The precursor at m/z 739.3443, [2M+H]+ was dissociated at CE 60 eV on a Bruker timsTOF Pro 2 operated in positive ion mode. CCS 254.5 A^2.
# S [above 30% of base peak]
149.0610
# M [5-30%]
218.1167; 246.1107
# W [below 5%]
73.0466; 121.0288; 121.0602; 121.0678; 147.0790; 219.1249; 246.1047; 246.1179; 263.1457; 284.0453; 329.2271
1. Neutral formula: C20H23N3O4
2. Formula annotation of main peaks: 246.1107 C14H16NO3+; 218.1167 C13H16NO2+; 149.0610 C9H9O2+
3. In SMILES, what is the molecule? CCOc1ccccc1C(=O)N1CCCC1C(=O)NCc1ccc(O)nc1
4. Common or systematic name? 1-(2-ethoxybenzoyl)-N-[(6-hydroxypyridin-3-yl)methyl]pyrrolidine-2-carboxamide
